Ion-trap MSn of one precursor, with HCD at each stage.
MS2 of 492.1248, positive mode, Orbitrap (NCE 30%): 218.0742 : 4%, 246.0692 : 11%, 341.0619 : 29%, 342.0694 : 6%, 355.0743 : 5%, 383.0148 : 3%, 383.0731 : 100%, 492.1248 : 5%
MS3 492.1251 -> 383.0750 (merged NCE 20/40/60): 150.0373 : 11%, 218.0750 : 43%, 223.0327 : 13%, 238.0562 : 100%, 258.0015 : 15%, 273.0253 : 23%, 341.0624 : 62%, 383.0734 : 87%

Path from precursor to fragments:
C25H23ClN5O2S+ -(C6H7NO)-> C19H16ClN4OS+
{"adduct": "[M+H]+", "formula": "C25H22ClN5O2S", "class": "Thienodiazepines", "smiles": "Cc1sc2c(c1C)C(c1ccc(Cl)cc1)=NC(CC(=O)Nc1ccc(O)cc1)c1nnc(C)n1-2", "name": "birabresib"}
